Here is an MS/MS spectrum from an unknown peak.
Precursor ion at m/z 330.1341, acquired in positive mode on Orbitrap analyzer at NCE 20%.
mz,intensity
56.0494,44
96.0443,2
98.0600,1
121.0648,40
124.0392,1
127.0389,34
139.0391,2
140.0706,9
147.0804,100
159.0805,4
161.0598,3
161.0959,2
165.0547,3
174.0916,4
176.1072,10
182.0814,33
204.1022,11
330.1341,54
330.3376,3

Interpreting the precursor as [M+H]+ gives M = 330.1341 - 1.0073, i.e. 329.1268 Da.
21 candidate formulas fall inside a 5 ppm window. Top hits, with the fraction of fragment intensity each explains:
C11H19N7O3S -0.6 ppm, 100%
C18H19NO5 +1.5 ppm, 100%
C15H20FNO6 -2.0 ppm, 100%
C13H20ClN5O3 +4.1 ppm, 100%
Candidate C18H19NO5 preferred (+1.5 ppm, RDBE 10); candidates such as C11H19N7O3S achieve the same coverage only with more heteroatom kinds.
Diagnostic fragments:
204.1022 C12H14NO2+, loss of C6H6O3
182.0814 C9H12NO3+, loss of C9H8O2
127.0389 C6H7O3+, loss of C12H13NO2
121.0648 C8H9O+, loss of C10H11NO4
56.0494 C3H6N+, loss of C15H14O5
Substructure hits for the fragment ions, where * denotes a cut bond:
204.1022 *C1CN(C(=O)Cc2ccccc2OC)C1
182.0814 *N1CC(Oc2cc(C)oc(=O)c2)C1
127.0389 *Oc1cc(C)oc(=O)c1
121.0648 *Cc1ccccc1OC
Identified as c1ccc(OC)c(CC(=O)N2CC(Oc3cc(C)oc(=O)c3)C2)c1 (molecular formula C18H19NO5).
